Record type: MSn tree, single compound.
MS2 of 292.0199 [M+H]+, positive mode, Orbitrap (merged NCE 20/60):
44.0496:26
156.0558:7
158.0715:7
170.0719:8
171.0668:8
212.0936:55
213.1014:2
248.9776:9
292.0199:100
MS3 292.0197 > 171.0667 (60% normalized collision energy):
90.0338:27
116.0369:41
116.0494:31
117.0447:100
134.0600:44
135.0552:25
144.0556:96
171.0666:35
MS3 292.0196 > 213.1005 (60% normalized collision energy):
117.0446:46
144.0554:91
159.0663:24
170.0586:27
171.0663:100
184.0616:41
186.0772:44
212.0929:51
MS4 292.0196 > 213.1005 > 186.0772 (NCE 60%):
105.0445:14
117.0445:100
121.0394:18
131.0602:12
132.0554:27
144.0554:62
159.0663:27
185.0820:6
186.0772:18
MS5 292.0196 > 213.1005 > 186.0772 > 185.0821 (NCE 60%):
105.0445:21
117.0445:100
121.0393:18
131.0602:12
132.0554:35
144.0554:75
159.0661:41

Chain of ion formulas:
C11H11BrN5+ -(C2H4BrN)-> C9H7N4+
C11H11BrN5+ -(Br)-> C11H11N5+ -(C2H3)-> C9H8N5+
Question: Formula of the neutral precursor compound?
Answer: C11H10BrN5
Question: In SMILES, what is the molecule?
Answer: Brc1c(NC2=NCCN2)ccc2nccnc12
Question: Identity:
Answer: brimonidine
